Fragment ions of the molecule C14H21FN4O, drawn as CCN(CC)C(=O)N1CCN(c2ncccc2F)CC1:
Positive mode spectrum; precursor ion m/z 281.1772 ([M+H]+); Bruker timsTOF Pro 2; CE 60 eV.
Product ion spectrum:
abundant (>30%): 72.0450; 96.0251; 137.0510; 139.0670
less abundant (5-30%): 70.0298; 76.0193; 98.0410; 100.0769; 112.0561; 113.0515; 119.0605; 125.0515; 138.0472; 149.0505; 150.0587; 151.0667; 166.0787
low abundance (<5%): 92.0509; 122.0410; 123.0361
